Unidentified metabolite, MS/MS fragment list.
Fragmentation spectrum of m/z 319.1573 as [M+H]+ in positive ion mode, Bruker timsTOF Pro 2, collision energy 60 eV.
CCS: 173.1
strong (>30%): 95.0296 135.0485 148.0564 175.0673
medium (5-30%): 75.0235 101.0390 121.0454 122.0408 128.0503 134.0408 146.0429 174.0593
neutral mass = 318.1492
precursor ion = C16H20FN4O2+
fragments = 175.0673 C10H8FN2+; 174.0593 C10H7FN2+; 95.0296 C6H4F+
formula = C16H19FN4O2
rdbe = 9
groups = amide, tertiary amine, benzene ring, morpholine, pyrazole, aryl fluoride
smiles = CC1OCCN(Cc2ccn(-c3ccc(F)cc3)n2)C1C(N)=O
